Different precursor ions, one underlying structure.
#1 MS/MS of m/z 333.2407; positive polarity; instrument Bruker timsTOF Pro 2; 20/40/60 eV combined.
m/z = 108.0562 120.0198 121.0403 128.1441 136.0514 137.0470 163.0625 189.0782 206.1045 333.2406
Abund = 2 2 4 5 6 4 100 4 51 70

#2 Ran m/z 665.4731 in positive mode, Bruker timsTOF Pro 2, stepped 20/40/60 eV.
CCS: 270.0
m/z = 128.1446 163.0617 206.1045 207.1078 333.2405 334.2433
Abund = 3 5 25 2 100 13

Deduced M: 332.2334 from 333.2407 as [M+H]+, 332.2329 from 665.4731 as [2M+H]+.
Question: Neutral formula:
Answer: C17H28N6O
Question: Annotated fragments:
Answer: from the [M+H]+ precursor, 206.1045 C9H12N5O+; 163.0625 C7H7N4O+; 137.0470 C5H5N4O+; 136.0514 C6H6N3O+; 128.1441 C8H18N+
Question: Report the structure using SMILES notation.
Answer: CC1(C)C(CNC(=O)Nc2cnc(N3CCNCC3)nc2)C1(C)C
